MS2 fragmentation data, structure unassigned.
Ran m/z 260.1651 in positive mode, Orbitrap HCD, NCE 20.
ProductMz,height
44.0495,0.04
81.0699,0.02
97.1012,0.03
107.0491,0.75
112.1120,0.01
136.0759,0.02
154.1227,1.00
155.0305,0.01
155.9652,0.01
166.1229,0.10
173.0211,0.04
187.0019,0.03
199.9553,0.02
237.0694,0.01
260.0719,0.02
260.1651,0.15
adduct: [M+H-H2O]+
precursor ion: C16H22NO2+
fragments: 166.1229 C10H16NO+; 154.1227 C9H16NO+; 107.0491 C7H7O+; 97.1012 C7H13+; 44.0495 C2H6N+
formula: C16H23NO3
rdbe: 6
groups: amide, phenol, alcohol, benzene ring
smiles: O=C(CC1(O)CCCCC1)N(C)Cc1ccc(O)cc1
